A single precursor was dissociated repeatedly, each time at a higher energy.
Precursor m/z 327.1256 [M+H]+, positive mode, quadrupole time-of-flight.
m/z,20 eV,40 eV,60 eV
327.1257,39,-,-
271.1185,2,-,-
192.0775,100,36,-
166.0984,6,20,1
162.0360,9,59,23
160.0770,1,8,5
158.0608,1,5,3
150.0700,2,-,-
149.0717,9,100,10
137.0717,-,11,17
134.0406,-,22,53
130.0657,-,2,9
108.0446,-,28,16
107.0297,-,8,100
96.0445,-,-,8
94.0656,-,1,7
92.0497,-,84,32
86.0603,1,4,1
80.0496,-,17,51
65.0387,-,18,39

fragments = 192.0775 C9H10N3O2+, 162.0360 C9H5FNO+, 134.0406 C8H5FN+, 108.0446 C6H6NO+
formula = C17H15FN4O2
smiles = Cn1cnc2c(c1=O)CCN(C(=O)c1cc3c(F)cccc3[nH]1)C2
